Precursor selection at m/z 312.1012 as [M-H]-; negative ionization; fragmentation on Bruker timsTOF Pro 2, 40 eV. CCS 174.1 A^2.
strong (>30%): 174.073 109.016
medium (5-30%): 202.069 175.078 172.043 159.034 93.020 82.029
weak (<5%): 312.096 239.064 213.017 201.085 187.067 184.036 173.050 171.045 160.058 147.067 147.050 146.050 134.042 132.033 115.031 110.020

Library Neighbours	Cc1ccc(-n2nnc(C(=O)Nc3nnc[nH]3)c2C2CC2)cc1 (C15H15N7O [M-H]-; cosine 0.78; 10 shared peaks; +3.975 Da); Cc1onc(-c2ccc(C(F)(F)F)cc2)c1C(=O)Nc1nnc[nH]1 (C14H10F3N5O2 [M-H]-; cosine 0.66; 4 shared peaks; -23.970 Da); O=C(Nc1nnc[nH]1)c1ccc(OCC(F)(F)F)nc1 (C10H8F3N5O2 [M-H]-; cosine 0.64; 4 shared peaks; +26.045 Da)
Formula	C14H12FN7O
Fragments	172.043 C10H5FN2-; 109.016 C3HN4O-; 93.020 C3HN4-
Smiles	O=C(Nc1nnc[nH]1)c1nnn(-c2ccc(F)cc2)c1C1CC1
